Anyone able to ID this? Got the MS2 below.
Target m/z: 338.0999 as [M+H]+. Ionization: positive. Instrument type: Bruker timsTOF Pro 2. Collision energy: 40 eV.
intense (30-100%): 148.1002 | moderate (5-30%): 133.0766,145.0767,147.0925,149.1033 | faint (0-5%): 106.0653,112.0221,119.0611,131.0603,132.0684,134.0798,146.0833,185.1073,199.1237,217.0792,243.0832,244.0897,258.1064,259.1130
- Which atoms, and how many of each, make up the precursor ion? C15H20N3O2S2+
- What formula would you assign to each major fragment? 148.1002 C9H12N2+; 147.0925 C9H11N2+; 145.0767 C9H9N2+; 133.0766 C8H9N2+
- The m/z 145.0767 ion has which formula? C9H9N2+
- Predicted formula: C15H19N3O2S2
- Which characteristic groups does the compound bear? aniline nitrogen; benzene ring; thiazole
- Any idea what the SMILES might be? CN1CCN(Cc2csc(CS(C)(=O)=O)n2)c2ccccc21
